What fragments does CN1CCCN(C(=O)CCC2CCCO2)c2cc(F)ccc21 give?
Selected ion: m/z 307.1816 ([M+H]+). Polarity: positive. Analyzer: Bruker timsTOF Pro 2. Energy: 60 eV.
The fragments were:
77.0388 (133, C6H5+), 79.0547 (393, C6H7+), 81.0345 (74), 81.0701 (303, C6H9+), 85.0287 (395, C4H5O2+), 124.0568 (117, C7H7FN+), 137.0515 (999, C7H6FN2+), 148.0561 (153, C9H7FN+), 151.0671 (277, C8H8FN2+), 153.0828 (317, C8H10FN2+), 165.0826 (57, C9H10FN2+), 166.0908 (724, C9H11FN2+)
